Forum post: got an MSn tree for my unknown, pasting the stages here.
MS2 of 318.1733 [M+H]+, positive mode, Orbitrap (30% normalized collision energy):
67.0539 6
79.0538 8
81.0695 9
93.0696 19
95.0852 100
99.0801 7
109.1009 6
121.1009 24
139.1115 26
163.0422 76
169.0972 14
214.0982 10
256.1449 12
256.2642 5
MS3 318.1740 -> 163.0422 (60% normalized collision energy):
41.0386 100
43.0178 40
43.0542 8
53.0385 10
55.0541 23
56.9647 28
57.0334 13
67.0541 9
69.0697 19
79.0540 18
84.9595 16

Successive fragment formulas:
C15H28NO4S+ -(C9H17NO)-> C6H11O3S+
{"formula": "C15H27NO4S", "smiles": "O=S(=O)(CCC1CCOC1)NC1CCCC12CCOCC2"}
